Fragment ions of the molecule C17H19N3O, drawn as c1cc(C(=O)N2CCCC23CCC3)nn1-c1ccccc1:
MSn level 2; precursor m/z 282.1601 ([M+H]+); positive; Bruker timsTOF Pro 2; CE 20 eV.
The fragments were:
INTERMEDIATE at m/z 95.086 188.083 200.083.
DOMINANT at m/z 171.056 282.161.
